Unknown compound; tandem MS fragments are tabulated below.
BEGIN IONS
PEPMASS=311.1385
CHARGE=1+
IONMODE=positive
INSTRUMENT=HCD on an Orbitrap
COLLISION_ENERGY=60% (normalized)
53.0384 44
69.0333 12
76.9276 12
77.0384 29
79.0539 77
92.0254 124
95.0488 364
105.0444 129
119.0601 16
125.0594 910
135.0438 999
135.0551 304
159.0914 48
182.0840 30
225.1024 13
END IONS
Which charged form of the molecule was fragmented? [M+H]+. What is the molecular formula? C18H18N2O3. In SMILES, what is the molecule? COc1cccc(C(=O)N2CC(C)C(=O)Nc3ccccc32)c1.
